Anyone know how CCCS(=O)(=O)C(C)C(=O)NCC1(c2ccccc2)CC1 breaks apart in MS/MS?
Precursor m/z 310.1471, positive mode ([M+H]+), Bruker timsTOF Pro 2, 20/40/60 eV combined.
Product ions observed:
MAJOR	131.0859 [C10H11+] 91.0544 [C7H7+] 180.0695 [C6H14NO3S+] 148.1126 [C10H14N+]
MODERATE	116.0623 [C9H8+] 129.0700 [C10H9+] 163.0429 [C6H11O3S+] 310.1474 [C16H24NO3S+] 115.0544 [C9H7+] 103.0546 [C8H7+] 203.1301 [C13H17NO+]
